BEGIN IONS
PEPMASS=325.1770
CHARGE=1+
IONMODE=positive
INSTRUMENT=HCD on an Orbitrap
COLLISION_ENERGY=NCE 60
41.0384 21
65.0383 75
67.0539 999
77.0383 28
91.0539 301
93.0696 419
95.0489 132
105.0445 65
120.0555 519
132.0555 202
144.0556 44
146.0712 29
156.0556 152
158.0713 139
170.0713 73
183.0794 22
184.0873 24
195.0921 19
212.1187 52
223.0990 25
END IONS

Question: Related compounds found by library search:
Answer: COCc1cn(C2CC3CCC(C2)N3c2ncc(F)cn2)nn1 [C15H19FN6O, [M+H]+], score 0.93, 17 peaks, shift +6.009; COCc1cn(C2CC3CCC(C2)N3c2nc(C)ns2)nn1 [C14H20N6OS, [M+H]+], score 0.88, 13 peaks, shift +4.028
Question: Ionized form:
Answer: [M+H]+
Question: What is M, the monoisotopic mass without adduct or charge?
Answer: 324.1699
Question: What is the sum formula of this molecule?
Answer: C17H20N6O
Question: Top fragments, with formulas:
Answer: 120.0555 C6H6N3+; 93.0696 C7H9+; 67.0539 C5H7+
Question: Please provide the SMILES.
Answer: c1ccc(C#N)c(N2C3CCC2CC(n2cc(COC)nn2)C3)n1
